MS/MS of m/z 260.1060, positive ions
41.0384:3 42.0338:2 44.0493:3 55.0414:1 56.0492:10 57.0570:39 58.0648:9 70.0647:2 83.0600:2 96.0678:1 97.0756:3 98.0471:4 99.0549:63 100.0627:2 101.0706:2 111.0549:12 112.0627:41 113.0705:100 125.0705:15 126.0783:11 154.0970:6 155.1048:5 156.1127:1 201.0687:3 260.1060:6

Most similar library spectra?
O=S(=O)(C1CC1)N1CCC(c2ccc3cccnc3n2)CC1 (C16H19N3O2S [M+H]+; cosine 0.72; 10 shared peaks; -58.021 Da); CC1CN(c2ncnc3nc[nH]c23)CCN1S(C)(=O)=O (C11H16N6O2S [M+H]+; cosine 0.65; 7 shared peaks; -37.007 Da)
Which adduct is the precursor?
[M+H]+
Formulas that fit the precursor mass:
C8H19F2N3S2 (-0.5 ppm), C10H17N3O3S (-1.3 ppm), C10H14F5NO (-3.2 ppm); 12 CHNOPSFCl formulas within 5 ppm
What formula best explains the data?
C10H17N3O3S
PRECURSOR_FORMULA:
C10H18N3O3S+
Please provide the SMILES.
CN1CC2CN(S(=O)(=O)C3CC3)CCN2C1=O
Instrument:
Orbitrap ID-X
CE:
NCE 45%
